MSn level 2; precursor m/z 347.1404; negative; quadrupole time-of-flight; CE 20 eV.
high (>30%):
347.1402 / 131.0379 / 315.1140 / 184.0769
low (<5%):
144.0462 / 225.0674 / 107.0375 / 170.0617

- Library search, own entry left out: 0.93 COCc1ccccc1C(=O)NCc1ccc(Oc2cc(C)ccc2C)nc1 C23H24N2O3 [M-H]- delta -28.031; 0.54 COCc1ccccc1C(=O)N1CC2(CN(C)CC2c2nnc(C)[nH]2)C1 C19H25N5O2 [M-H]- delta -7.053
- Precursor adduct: [M-H]-
- Formula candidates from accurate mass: C21H20N2O3 (+0.8 ppm), C9H20F4N8S (+2.6 ppm), C11H21FN8O2S (-4.4 ppm); 69 CHNOPSFCl formulas within 10 ppm
- what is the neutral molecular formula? C21H20N2O3
- Report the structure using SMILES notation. COCc1ccccc1C(=O)NCc1ccc(Oc2ccccc2)nc1
